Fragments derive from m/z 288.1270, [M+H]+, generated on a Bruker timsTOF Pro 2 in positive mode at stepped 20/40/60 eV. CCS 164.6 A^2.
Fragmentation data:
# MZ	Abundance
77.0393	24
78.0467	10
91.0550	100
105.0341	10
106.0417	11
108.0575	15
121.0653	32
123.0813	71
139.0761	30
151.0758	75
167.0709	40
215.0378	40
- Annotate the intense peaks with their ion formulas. 151.0758 C9H11O2+, 123.0813 C8H11O+, 91.0550 C7H7+
- Identify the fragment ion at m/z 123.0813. C8H11O+
- Neutral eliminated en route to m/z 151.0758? C4H11NO2S
- So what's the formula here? C13H21NO4S
- Detected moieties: methoxy, sulfonamide, benzene ring
- Molecular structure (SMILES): COc1cc(S(=O)(=O)NCC(C)C)c(OC)cc1C
